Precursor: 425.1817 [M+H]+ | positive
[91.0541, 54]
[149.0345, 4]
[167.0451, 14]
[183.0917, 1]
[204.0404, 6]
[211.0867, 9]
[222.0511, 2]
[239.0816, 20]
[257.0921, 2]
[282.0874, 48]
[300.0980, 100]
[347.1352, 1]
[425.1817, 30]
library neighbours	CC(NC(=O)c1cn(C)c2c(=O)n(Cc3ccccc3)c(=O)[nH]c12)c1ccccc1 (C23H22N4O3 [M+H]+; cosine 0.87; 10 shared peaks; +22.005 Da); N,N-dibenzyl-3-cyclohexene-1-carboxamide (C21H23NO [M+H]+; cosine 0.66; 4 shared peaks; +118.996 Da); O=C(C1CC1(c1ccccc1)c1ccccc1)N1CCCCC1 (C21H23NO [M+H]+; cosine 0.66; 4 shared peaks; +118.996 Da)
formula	C22H24N4O5
diagnostic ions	91.0541 = benzyl/tropylium
smiles	COC(=O)C1CCN(C(=O)c2cn(C)c3c(=O)n(Cc4ccccc4)c(=O)[nH]c23)CC1
instrument	Orbitrap ID-X
collision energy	stepped or merged NCE 20/30/60
